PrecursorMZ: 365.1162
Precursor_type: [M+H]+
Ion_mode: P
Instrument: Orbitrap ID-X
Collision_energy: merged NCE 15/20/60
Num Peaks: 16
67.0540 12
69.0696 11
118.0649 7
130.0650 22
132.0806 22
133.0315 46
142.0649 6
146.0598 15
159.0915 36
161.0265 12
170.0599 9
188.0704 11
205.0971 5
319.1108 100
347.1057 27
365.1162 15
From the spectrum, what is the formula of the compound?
C17H20N2O5S
Detected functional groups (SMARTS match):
carboxylic acid, amide, sulfone, benzene ring, indole
Assigned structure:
O=C(CC1CCS(=O)(=O)C1)NC(Cc1c[nH]c2ccccc12)C(=O)O
